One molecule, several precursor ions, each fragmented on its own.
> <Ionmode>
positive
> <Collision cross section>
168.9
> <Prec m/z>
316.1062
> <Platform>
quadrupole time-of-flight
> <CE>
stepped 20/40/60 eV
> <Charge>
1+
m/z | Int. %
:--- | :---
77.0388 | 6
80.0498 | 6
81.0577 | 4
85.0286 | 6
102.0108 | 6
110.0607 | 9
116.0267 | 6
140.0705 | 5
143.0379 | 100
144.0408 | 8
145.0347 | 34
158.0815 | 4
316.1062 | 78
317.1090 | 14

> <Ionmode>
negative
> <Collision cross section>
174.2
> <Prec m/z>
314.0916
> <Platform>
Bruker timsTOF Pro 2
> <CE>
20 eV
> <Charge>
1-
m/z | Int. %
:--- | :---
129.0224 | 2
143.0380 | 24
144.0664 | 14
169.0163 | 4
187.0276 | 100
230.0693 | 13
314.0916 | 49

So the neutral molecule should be 315.0989 from 316.1062 as [M+H]+; 315.0989 from 314.0916 as [M-H]-.
1. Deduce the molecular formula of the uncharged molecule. C13H18ClN3O4
2. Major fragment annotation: from the [M-H]- precursor, 230.0693 C9H13ClN3O2-, 169.0163 C7H6ClN2O-, 144.0664 C6H10NO3-, 143.0380 C6H8ClN2-
3. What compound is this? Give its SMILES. Cc1nn(CC(=O)N2CCOC(CC(=O)O)C2)c(C)c1Cl
